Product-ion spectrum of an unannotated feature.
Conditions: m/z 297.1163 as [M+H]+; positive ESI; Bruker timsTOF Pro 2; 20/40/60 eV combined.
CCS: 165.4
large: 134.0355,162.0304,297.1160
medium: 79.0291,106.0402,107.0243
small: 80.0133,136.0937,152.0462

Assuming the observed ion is [M+H]+, M is 297.1163 - 1.0073 = 296.1090 Da.
Within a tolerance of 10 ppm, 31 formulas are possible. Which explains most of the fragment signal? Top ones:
C13H14F2N4O2 +1.8 ppm, 100%
C11H19F2N2O3P -3.8 ppm, 94%
C8H15ClF2N8 +4.7 ppm, 95%
Record: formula C13H14F2N4O2; mass accuracy +1.8 ppm; RDBE 8; chosen by fragment support.
Annotated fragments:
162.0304 C7H4N3O2+, loss of C6H11F2N
136.0937 C6H12F2N+, loss of C7H3N3O2
134.0355 C6H4N3O+, loss of C7H11F2NO
106.0402 C5H4N3+, loss of C8H11F2NO2
Taken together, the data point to 5-[4-(difluoromethyl)piperidine-1-carbonyl]-1H,2H,3H-imidazo[4,5-b]pyridin-2-one (C13H14F2N4O2; O=C(c1ccc2[nH]c(=O)[nH]c2n1)N1CCC(C(F)F)CC1).
